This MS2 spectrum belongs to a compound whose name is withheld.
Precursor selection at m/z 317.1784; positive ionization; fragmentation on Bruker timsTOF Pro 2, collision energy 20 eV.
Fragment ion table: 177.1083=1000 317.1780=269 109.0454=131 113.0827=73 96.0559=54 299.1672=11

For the [M+H]+ case the neutral comes to 317.1784 - 1.0073 = 316.1711 Da.
Of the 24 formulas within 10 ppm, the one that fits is C17H21FN4O (+3.7 ppm, RDBE 9).
Identify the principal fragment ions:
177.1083 C12H14F+, loss of C5H8N4O
113.0827 C4H9N4+, loss of C13H13FO
109.0454 C7H6F+, loss of C10H16N4O; fluorobenzyl
96.0559 C4H6N3+, loss of C13H16FNO
Confirmed: C1CCCC(C(=O)NC(C)c2nc[nH]n2)(c2ccc(F)cc2)C1 (C17H21FN4O).
